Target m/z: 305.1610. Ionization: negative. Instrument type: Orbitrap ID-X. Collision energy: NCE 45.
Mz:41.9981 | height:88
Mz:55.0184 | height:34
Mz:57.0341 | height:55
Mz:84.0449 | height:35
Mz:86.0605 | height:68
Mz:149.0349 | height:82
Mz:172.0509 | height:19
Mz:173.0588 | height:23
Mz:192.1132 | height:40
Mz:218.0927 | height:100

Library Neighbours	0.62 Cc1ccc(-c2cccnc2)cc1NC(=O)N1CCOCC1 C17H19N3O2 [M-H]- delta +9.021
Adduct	[M-H]-
Formula	C15H22N4O3
Neutral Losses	C4H9NO (morpholine) to 218.0927
Smiles	Cc1nc(N2CCOCC2)ccc1NC(=O)N1CC(CO)C1
